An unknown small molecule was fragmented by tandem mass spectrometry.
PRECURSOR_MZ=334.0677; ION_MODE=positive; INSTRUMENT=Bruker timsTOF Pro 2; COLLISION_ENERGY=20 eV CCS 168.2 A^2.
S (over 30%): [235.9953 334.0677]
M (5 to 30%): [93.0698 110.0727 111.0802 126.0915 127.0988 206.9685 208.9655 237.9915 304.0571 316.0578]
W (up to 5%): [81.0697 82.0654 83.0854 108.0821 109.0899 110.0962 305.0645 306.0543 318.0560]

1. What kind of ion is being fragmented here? [M+H]+
2. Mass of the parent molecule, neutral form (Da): 333.0602
3. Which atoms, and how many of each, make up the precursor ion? C14H18ClFNO3S+
4. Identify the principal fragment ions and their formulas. 316.0578 C14H16ClFNO2S+, 304.0571 C13H16ClFNO2S+, 235.9953 C8H8ClFNO2S+, 206.9685 C7H5ClFO2S+, 126.0915 C7H12NO+, 111.0802 C7H11O+, 110.0727 C7H10O+, 93.0698 C7H9+
5. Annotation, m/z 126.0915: C7H12NO+
6. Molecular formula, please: C14H17ClFNO3S
7. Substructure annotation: sulfonamide, benzene ring, pyrrolidine, aryl fluoride, aryl chloride
8. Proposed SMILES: Cc1cc(S(=O)(=O)N2CCC3(CCOC3)C2)c(Cl)cc1F
